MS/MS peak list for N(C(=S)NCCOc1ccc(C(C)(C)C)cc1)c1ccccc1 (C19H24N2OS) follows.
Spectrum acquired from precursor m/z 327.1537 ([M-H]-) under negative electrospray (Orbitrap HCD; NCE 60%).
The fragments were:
strong (>30%): 117.0451 149.0963 [C10H13O-]
medium (5-30%): 57.9751 [CNS-] 133.0652 [C9H9O-]
weak (<5%): 92.0499 [C6H6N-]
